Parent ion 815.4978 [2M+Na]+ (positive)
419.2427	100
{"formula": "C23H32N4O2", "precursor_ion": "C46H64N8NaO4+", "fragments": "419.2427 C23H32N4NaO2+", "instrument": "Bruker timsTOF Pro 2", "collision_energy": "stepped 20/40/60 eV", "ccs": "285.4"}
